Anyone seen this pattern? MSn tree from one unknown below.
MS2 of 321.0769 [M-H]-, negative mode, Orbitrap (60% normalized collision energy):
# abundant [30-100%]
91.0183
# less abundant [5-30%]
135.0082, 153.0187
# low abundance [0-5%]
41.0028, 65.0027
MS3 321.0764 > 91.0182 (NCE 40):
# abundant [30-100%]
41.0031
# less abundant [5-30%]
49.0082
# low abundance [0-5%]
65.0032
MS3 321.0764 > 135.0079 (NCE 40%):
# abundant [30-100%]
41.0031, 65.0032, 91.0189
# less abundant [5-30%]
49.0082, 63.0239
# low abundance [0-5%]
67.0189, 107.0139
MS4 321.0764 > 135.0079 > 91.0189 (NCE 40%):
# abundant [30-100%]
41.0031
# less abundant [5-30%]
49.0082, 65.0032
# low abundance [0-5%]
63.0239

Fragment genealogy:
C19H13O5- -(C13H10O4)-> C6H3O-
C19H13O5- -(C12H10O2)-> C7H3O3- -(CO2)-> C6H3O-
Chemical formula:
C19H14O5
Q: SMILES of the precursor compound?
c12ccccc1cc(C(=O)COC(=O)c1ccc(O)cc1O)cc2
Molecule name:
2-(2-naphthyl)-2-oxoethyl 2,4-dihydroxybenzoate
